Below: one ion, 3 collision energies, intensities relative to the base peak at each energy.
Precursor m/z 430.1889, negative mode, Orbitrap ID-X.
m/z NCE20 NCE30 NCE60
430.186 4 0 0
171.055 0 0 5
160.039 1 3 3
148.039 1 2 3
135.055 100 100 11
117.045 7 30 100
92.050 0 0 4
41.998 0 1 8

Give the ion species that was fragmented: [M-H]-. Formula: C24H25N5O3. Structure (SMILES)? C1(=O)NC(CC(=O)NC2CCN(Cc3ccc(C#N)cc3)CC2)C(=O)Nc2ccccc21.
